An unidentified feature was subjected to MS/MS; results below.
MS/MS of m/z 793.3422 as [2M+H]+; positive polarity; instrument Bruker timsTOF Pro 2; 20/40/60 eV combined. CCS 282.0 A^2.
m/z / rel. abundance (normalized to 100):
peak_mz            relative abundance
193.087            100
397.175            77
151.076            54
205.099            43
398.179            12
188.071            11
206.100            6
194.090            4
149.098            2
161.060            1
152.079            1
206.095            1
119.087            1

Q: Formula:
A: C22H24N2O5
Q: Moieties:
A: ester; amide; methoxy; benzene ring
Q: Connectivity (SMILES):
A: c1cc(OC)ccc1C(CC(=O)OC)NC(=O)c1ccc2c(c1)CCN2C(C)=O
